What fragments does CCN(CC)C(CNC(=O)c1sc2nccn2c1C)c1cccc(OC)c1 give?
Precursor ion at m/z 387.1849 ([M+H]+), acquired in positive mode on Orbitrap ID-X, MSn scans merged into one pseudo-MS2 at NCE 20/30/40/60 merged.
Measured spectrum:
42.0338:4[C2H4N+] 58.9949:12 66.0337:4 67.0177:10 68.9793:6 91.0541:5[C7H7+] 93.0446:32 95.9902:16 111.0011:5 121.0647:6[C8H9O+] 137.0167:13[C6H5N2S+] 139.0324:16[C6H7N2S+] 150.0913:4[C9H12NO+] 165.0117:100[C7H5N2OS+] 176.0706:6[C10H10NO2+] 314.0956:49[C16H16N3O2S+]
